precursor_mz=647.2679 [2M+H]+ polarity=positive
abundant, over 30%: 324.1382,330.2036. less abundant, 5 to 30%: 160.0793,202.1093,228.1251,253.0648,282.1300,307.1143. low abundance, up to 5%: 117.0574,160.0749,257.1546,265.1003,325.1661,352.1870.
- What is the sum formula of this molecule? C15H21N3O3S
- Assigned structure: CC(=O)N1CCc2ccc(S(=O)(=O)N3CCC(CN)C3)cc21
- MS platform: Bruker timsTOF Pro 2
- CE: stepped 20/40/60 eV
- Collision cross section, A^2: 245.2
